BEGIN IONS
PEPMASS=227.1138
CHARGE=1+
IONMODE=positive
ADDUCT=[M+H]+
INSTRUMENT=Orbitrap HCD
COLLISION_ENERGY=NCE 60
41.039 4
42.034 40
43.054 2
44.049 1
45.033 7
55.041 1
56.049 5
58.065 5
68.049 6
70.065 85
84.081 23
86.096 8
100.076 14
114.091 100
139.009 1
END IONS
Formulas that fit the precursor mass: C9H14N4O3 (-0.3 ppm), C7H16F2N4S (+0.7 ppm). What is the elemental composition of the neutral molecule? C9H14N4O3. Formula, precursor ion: C9H15N4O3+. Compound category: Imidazoles. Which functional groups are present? tertiary amine, nitro, morpholine, imidazole. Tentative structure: O=[N+]([O-])c1cncn1CCN1CCOCC1. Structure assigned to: Nimorazole.
